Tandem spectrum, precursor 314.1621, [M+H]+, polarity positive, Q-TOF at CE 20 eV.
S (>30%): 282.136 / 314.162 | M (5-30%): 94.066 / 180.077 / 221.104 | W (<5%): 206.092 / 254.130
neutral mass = 313.1539
precursor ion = C16H20N5O2+
fragments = 282.136 C15H16N5O+, 221.104 C10H13N4O2+, 94.066 C6H8N+
neutral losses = CH4O (methanol) to 282.136
formula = C16H19N5O2
rdbe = 10
groups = ester, methoxy, tertiary amine, pyridine, piperazine
name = methyl 6-{4-[(pyridin-3-yl)methyl]piperazin-1-yl}pyridazine-3-carboxylate
smiles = N1(c2ccc(C(=O)OC)nn2)CCN(Cc2cccnc2)CC1
